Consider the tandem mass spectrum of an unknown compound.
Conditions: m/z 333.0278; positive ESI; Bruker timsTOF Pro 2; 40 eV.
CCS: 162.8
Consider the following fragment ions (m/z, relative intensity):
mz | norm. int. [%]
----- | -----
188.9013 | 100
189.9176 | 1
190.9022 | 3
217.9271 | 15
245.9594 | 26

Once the [M+H]+ adduct is accounted for, M = 333.0278 - 1.0073 = 332.0205 Da.
Elemental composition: C12H17BrN2O2S, +3.4 ppm, RDBE 5.
Taking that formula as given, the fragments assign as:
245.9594 C8H9BrNOS+, loss of morpholine (C4H9NO)
217.9271 C6H5BrNOS+, loss of C6H13NO
188.9013 C5H2BrOS+, loss of C7H16N2O
Explained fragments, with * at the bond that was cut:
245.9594 *CCCNC(=O)c1sccc1Br
217.9271 *CNC(=O)c1sccc1Br
188.9013 *C(=O)c1sccc1Br
These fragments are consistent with 3-bromo-N-[3-(morpholin-4-yl)propyl]thiophene-2-carboxamide, C12H17BrN2O2S (C(=O)(NCCCN1CCOCC1)c1sccc1Br).
